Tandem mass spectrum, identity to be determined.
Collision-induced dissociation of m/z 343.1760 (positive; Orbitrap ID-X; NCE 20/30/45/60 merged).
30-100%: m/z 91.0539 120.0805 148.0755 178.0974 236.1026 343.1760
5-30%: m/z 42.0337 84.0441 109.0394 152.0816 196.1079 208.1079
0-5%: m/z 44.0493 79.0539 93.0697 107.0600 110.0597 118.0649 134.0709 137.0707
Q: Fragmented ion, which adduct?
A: [M+H]+
Q: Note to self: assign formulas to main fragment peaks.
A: 236.1026 C11H14N3O3+, 178.0974 C9H12N3O+, 120.0805 C8H10N+
Q: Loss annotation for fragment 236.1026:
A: C7H9N
Q: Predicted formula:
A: C18H22N4O3
Q: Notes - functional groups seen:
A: amide; aniline nitrogen; benzene ring; morpholine; pyrimidine
Q: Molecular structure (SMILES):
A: C1CN(c2nc(C)cc(=O)n2CC(=O)N(C)c2ccccc2)CCO1
Q: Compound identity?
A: N-METHYL-2-[4-METHYL-2-(MORPHOLIN-4-YL)-6-OXO-1,6-DIHYDROPYRIMIDIN-1-YL]-N-PHENYLACETAMIDE
